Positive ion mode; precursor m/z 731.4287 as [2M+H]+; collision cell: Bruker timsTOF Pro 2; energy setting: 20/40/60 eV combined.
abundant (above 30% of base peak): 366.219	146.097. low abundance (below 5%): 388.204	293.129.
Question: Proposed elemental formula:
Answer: C22H27N3O2
Question: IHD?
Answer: 11
Question: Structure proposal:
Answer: CCN(CC)C(=O)c1cccc(NC(=O)CN2c3ccccc3CC2C)c1
